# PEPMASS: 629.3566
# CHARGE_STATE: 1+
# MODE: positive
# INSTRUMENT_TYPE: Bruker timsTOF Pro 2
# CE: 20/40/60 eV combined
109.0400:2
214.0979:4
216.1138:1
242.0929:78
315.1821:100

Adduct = [2M+H]+
Formula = C17H22N4O2
Fragments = 315.1821 C17H23N4O2+, 242.0929 C13H12N3O2+, 214.0979 C12H12N3O+
Groups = amide, benzene ring, pyrazole
Smiles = Cc1ccc(NC(=O)c2cn[nH]c2C)cc1C(=O)N(C)C(C)C
Name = 5-methyl-N-{4-methyl-3-[methyl(propan-2-yl)carbamoyl]phenyl}-1H-pyrazole-4-carboxamide
